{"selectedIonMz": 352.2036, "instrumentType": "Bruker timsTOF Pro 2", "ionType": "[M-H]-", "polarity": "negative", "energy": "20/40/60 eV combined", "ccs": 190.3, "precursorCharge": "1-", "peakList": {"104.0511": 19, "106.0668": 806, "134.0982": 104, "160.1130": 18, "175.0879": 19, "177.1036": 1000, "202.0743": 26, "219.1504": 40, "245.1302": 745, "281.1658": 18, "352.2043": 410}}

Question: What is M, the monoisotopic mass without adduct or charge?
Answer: 353.2103
Question: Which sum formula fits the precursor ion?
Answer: C21H26N3O2-
Question: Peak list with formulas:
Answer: 245.1302 C14H17N2O2-; 219.1504 C13H19N2O-; 177.1036 C10H13N2O-; 134.0982 C9H12N-; 106.0668 C7H8N-
Question: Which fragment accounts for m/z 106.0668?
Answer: C7H8N-
Question: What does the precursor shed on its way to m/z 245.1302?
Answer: C7H9N
Question: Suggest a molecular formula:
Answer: C21H27N3O2
Question: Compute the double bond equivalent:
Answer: 10
Question: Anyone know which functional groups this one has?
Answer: amide; aniline nitrogen; benzene ring
Question: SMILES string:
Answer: Cc1ccc(NC(=O)CN(C)C(=O)CNc2ccccc2C(C)C)cc1
